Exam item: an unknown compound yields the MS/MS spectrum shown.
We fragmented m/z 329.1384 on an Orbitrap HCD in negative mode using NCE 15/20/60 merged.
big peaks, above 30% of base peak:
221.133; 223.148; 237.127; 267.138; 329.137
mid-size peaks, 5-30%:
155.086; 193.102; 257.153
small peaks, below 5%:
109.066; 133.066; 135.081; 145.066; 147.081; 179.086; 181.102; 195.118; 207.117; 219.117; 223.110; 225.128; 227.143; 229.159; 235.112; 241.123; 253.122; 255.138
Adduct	[M-H]-
Precursor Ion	C19H21O5-
Formula	C19H22O5
Groups	carboxylic acid, lactone, alcohol
Smiles	C=C1CC23CC1CCC2C1=CC2OC(=O)C(C)(C2O)C1C3C(=O)O
Name	13-Deoxy-Isogibberellic acid
